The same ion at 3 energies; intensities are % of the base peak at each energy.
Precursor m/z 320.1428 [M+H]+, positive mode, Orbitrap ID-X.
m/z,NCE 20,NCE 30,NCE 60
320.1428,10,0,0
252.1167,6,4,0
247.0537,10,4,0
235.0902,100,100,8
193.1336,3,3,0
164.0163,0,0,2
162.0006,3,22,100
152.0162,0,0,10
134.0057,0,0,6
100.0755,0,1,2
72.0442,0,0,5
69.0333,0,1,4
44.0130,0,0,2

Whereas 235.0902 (C12H15N2OS+) is the most intense fragment under gentle conditions, 162.0006 (C8H4NOS+) prevails under harsh ones.
Question: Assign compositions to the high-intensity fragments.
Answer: 235.0902 C12H15N2OS+; 162.0006 C8H4NOS+
Question: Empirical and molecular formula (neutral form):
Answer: C16H21N3O2S
Question: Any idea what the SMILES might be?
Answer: CCN(CC)C(=O)c1cccc(NC(=S)NC(=O)C2CC2)c1
